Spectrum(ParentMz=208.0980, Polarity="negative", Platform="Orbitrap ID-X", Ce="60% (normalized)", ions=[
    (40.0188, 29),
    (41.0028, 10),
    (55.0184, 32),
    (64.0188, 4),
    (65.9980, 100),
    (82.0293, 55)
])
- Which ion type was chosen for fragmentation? [M-H]-
- Composition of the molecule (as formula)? C11H15NO3
- Structure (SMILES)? Cc1onc(C2CCCCC2)c1C(=O)O
